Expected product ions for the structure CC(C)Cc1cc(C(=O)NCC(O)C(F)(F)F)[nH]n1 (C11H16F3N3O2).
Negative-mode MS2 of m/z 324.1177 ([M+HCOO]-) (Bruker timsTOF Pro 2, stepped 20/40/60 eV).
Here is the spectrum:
68.996:3
81.046:5
84.009:4
84.011:4
123.093:4
137.109:3
148.086:7
164.118:4
180.114:9
208.108:100
278.111:74
CCS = 172.9
